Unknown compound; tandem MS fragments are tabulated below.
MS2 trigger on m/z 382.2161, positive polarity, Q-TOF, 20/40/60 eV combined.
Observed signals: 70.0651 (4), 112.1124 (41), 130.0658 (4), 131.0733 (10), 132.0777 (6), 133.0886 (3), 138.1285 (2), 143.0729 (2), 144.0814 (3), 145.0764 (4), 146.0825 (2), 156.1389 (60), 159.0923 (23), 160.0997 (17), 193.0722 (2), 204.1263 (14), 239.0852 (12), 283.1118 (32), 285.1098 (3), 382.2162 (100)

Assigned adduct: [M+H]+. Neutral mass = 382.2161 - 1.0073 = 381.2088 Da.
Accurate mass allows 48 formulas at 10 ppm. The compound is C19H31N3O3S (+0.6 ppm, 6 rings plus double bonds).
Major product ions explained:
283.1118 C13H19N2O3S+, loss of C6H13N
239.0852 C11H15N2O2S+, loss of C8H17NO
204.1263 C12H16N2O+, loss of C7H16NO2S
160.0997 C10H12N2+, loss of C9H20NO3S
159.0923 C10H11N2+, loss of C9H21NO3S
156.1389 C9H18NO+, loss of C10H14N2O2S
112.1124 C7H14N+, loss of C12H18N2O3S
Result: N-{2-[2-hydroxy-3-(4-methylpiperidin-1-yl)propyl]-1,2,3,4-tetrahydroisoquinolin-5-yl}methanesulfonamide | C19H31N3O3S | CC1CCN(CC(O)CN2CCc3c(cccc3NS(C)(=O)=O)C2)CC1
